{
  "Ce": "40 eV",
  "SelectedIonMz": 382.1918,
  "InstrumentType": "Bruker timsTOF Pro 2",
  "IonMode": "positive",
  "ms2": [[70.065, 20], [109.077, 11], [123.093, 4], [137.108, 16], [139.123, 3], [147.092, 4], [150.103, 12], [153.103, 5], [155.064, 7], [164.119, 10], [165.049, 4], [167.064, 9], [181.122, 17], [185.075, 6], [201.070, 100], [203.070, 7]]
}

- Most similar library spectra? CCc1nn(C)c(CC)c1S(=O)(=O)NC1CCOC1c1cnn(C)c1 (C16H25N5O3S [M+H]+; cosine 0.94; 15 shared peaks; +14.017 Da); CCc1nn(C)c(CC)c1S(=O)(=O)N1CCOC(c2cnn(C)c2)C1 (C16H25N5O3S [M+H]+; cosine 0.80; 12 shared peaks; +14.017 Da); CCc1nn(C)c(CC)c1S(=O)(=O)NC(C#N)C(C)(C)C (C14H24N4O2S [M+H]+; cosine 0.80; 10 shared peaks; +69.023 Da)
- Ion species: [M+H]+
- Which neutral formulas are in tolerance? C11H26F3N5O6 (+2.6 ppm), C17H27N5O3S (+2.8 ppm), C12H28ClN9OS (+5.0 ppm), C9H26F3N9O2S (-9.7 ppm), C18H30ClF2NO3 (-9.7 ppm); 61 CHNOPSFCl formulas within 10 ppm
- Formula: C17H27N5O3S
- Key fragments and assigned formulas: 185.075 C8H13N2OS+; 164.119 C9H14N3+; 155.064 C7H11N2S+; 153.103 C8H13N2O+; 150.103 C8H12N3+; 137.108 C8H13N2+; 109.077 C6H9N2+; 70.065 C4H8N+
- Detected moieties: sulfonamide, pyrazole
- Write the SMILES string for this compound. CCc1nn(C)c(CC)c1S(=O)(=O)NC1CCOC1c1cnn(CC)c1
